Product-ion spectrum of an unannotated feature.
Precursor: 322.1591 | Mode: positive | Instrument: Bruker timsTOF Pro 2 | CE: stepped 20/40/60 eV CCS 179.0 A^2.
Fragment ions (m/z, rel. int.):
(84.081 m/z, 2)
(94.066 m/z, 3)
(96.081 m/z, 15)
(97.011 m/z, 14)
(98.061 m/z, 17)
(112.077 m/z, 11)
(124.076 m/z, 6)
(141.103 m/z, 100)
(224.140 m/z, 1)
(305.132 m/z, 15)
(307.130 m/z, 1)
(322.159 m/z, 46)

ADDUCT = [M+H]+
NEUTRAL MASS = 321.1511
PRECURSOR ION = C16H24N3O2S+
FRAGMENTS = 305.132 C16H21N2O2S+; 141.103 C7H13N2O+; 124.076 C7H10NO+; 112.077 C6H10NO+; 98.061 C5H8NO+; 97.011 C5H5S+; 96.081 C6H10N+
NEUTRAL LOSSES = H3N (ammonia) to 305.132
DIAGNOSTIC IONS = 84.081 = tetrahydropyridinium (piperidine type)
FORMULA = C16H23N3O2S
RDBE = 7
GROUPS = amide; tertiary amine; piperidine; thiophene
SMILES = N(Cc1ccsc1)(C(=O)CN1CCC(C(N)=O)CC1)C1CC1
